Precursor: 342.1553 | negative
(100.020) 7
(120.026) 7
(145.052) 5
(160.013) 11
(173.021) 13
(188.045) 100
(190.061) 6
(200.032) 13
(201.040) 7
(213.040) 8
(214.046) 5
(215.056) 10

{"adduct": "[M-H]-", "formula": "C15H20F3N5O", "smiles": "Cc1c(NCC2(O)CCCCC2)nn2c(C(F)(F)F)nnc2c1C", "instrument": "Bruker timsTOF Pro 2", "collision_energy": "60 eV", "ccs": "179.3"}
